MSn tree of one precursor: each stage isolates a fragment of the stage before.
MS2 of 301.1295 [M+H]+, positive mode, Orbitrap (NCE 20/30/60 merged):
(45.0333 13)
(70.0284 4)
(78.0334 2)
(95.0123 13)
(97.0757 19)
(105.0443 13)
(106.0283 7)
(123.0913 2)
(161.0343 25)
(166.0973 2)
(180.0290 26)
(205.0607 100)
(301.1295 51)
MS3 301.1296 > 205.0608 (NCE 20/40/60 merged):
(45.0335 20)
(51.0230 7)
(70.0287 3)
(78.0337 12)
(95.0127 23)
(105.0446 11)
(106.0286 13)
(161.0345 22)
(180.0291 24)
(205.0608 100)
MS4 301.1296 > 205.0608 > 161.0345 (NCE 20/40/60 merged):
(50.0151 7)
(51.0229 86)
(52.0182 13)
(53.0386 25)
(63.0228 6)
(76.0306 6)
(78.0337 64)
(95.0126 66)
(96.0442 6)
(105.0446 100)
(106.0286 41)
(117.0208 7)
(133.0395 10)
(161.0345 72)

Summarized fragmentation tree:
C15H17N4O3+ -(C5H8N2)-> C10H9N2O3+ -(C2H4O)-> C8H5N2O2+
Question: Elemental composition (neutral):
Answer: C15H16N4O3
Question: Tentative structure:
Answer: n1(CCNC(=O)c2cc(-c3ccco3)on2)nc(C)cc1C
